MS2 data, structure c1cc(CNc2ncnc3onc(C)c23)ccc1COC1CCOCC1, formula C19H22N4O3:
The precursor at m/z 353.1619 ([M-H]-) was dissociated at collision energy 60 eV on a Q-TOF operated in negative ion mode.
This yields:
30-100%: 147.0314 [C6H3N4O-]; 148.0389. 5-30%: 119.0279; 161.0462 [C7H5N4O-]; 167.0615; 237.0785 [C13H9N4O-]. 0-5%: 90.0102 [C4N3-]; 93.0224; 95.0256; 116.0503 [C8H6N-]; 119.0128; 120.0203 [C5H2N3O-]; 120.0431; 145.0154 [C6HN4O-]; 211.0752; 224.0831 [C13H10N3O-]; 236.0704; 251.0925 [C14H11N4O-].
